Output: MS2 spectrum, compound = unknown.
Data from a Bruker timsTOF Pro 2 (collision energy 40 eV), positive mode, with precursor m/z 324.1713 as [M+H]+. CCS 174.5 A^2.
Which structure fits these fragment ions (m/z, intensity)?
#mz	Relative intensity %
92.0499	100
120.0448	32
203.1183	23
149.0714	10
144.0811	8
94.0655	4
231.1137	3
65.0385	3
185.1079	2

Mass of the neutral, [M+H]+ basis: 324.1713 - 1.0073 = 323.1640 Da
We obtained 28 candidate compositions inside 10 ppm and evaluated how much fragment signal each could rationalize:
C16H22FN3O3 -1.5 ppm, 100%
C19H21N3O2 +2.0 ppm, 100%
C12H18FN9O +6.8 ppm, 99%
C16H25N3O2S -8.4 ppm, 100%
Tie-break: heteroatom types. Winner C19H21N3O2 (+2.0 ppm, RDBE 11); runner-up C16H22FN3O3 needs more element kinds.
Interpreting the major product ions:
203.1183 C12H15N2O+, loss of C7H7NO
149.0714 C8H9N2O+, loss of C11H13NO
144.0811 C10H10N+, loss of C9H12N2O2
120.0448 C7H6NO+, loss of C12H16N2O
94.0655 C6H8N+, loss of C13H14N2O2
92.0499 C6H6N+, loss of C13H16N2O2
Formula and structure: C19H21N3O2; Cc1cccc(C(=O)N2CCC(C(=O)Nc3ccccc3)CC2)n1
